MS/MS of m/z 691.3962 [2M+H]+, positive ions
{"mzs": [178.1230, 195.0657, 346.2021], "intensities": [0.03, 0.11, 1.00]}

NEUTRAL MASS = 345.1940
FORMULA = C20H27NO4
FRAGMENTS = 346.2021 C20H28NO4+; 195.0657 C10H11O4+
SMILES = COc1ccc(C(=O)N2CCCC3(CC=CCC3)C2)cc1OCCO
INSTRUMENT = Bruker timsTOF Pro 2
COLLISION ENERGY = 20/40/60 eV combined
CCS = 260.1
